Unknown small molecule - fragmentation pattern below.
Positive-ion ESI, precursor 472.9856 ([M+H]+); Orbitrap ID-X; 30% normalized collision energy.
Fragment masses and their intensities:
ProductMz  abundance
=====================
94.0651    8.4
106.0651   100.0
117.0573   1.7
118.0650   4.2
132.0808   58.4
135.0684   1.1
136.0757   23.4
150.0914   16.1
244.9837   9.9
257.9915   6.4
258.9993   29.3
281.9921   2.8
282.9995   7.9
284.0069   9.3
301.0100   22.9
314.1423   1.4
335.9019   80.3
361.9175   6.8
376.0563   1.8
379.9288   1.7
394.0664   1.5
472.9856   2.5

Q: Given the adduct [M+H]+, what is the neutral mass? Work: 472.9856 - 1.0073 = 471.9783 Da.
Elemental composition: C21H18Br2N2O, -0.6 ppm, RDBE 13.
Assign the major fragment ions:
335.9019 C13H8Br2N+, loss of C8H11NO
301.0100 C15H12BrNO+, loss of C6H7BrN
284.0069 C15H11BrN+, loss of C6H8BrNO
258.9993 C13H10BrN+, loss of C8H9BrNO
244.9837 C12H8BrN+, loss of C9H11BrNO
150.0914 C9H12NO+, loss of C12H7Br2N
136.0757 C8H10NO+, loss of C13H9Br2N
132.0808 C9H10N+, loss of C12H9Br2NO
106.0651 C7H8N+, loss of C14H11Br2NO
Bond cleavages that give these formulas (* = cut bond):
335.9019 *Cn1c2ccc(Br)cc2c2cc(Br)ccc21
150.0914 *CC(O)CNc1ccccc1
136.0757 *C(O)CNc1ccccc1
132.0808 *CC(*)CNc1ccccc1
This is P7C3 (C21H18Br2N2O): c1cccc(NCC(O)Cn2c3ccc(Br)cc3c3cc(Br)ccc32)c1
